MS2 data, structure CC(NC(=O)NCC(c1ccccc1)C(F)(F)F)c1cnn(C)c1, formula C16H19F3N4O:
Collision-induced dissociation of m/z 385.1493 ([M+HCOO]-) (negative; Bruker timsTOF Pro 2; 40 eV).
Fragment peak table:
149.083  100%; 179.094  49%; 150.065  8%
